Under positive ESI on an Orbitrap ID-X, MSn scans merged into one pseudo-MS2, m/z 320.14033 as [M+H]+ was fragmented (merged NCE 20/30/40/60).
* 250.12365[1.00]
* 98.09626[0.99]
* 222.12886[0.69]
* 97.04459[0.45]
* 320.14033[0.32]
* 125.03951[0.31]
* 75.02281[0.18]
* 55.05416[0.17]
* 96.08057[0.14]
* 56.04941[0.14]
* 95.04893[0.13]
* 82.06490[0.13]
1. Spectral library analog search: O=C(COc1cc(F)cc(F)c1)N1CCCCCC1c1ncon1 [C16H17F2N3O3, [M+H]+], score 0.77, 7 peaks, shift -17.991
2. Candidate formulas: C16H18FN3O3 (-0.5 ppm), C8H22FN5O5S (+1.5 ppm), C12H22F4NO2P (+2.0 ppm), C11H18F5N3O2 (+3.6 ppm); 22 CHNOPSFCl formulas within 5 ppm
3. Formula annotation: C16H18FN3O3
4. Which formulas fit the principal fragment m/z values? 250.12365 C14H17FNO2+; 222.12886 C13H17FNO+; 125.03951 C7H6FO+; 98.09626 C6H12N+; 97.04459 C6H6F+
5. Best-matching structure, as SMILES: O=C(COc1ccccc1F)N1CCCCCC1c1ncon1
